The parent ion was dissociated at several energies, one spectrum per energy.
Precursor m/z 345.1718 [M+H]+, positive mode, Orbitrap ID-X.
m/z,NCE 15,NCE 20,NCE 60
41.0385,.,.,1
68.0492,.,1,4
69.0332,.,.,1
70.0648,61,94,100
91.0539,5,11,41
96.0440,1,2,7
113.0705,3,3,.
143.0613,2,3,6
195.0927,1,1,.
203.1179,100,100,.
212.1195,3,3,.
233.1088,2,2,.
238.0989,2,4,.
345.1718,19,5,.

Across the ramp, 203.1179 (C12H15N2O+) is the base peak at the low end and 70.0648 (C4H8N+) at the high end.
1. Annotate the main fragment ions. 203.1179 C12H15N2O+; 91.0539 C7H7+; 70.0648 C4H8N+
2. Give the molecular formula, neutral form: C18H21FN4O2
3. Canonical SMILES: CCc1ncnc(OC2CCN(C(=O)NCc3ccccc3)C2)c1F
4. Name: N-benzyl-3-[(6-ethyl-5-fluoropyrimidin-4-yl)oxy]pyrrolidine-1-carboxamide
